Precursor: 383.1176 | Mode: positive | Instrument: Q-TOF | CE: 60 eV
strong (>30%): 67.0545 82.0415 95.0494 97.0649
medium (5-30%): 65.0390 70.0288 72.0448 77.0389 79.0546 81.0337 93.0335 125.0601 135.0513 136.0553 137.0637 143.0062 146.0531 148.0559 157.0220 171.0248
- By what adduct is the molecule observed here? [M+H]+
- Candidate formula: C18H20ClFN2O4
- Ion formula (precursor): C18H21ClFN2O4+
- What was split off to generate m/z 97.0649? C12H12ClFN2O3
- Deduced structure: COCC(NC(=O)N1CCOC(c2ccc(F)c(Cl)c2)C1)c1ccco1
